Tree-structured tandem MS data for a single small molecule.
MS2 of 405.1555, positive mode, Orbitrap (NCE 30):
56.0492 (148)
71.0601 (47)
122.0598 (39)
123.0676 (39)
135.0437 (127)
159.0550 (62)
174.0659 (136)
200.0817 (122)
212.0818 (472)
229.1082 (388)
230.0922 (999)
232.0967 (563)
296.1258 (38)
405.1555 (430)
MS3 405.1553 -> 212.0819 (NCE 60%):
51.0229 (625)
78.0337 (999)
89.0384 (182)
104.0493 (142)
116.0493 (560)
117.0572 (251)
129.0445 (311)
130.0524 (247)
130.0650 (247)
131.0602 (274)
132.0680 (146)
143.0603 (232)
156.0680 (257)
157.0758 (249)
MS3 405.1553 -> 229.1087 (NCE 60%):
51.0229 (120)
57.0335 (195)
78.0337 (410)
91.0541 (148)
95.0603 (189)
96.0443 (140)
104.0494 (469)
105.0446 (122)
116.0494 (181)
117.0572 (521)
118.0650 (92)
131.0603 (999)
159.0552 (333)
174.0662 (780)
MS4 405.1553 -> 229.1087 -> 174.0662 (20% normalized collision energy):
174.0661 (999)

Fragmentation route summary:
C22H21N4O4+ -(C10H11NO3)-> C12H10N3O+
C22H21N4O4+ -(C10H8O3)-> C12H13N4O+ -(C3H5N)-> C9H8N3O+
How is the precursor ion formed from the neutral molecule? [M+H]+. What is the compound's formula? C22H20N4O4. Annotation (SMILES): O=C(CC1COc2ccccc2O1)N1CC(n2nc(-c3ccncc3)ccc2=O)C1.
